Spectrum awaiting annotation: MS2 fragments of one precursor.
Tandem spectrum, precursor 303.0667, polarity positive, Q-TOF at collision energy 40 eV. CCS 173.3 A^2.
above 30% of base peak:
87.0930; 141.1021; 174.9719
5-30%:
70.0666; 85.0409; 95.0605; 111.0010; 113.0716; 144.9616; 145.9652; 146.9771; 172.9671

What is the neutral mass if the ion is [M+H]+? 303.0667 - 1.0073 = 302.0594 Da.
Candidates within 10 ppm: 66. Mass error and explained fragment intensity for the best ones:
C7H13F2N4O5P +0.9 ppm, 100%
C13H16Cl2N2O2 +1.8 ppm, 100%
C12H16ClN2O3P +2.4 ppm, 100%
Tie-break: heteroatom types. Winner C13H16Cl2N2O2 (+1.8 ppm, RDBE 6); runner-up C7H13F2N4O5P needs more element kinds.
Explaining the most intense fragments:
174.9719 C7H5Cl2O+, loss of C6H12N2O
146.9771 C6H5Cl2+, loss of C7H12N2O2
141.1021 C7H13N2O+, loss of C6H4Cl2O
111.0010 C6H4Cl+, loss of C7H13ClN2O2
87.0930 C4H11N2+, loss of C9H6Cl2O2
85.0409 C3H5N2O+, loss of C10H12Cl2O
70.0666 C4H8N+, loss of C9H9Cl2NO2; pyrrolinium (proline/pyrrolidine immonium)
Compound: NC1CCN(C(=O)CCOc2cc(Cl)cc(Cl)c2)C1; Formula: C13H16Cl2N2O2
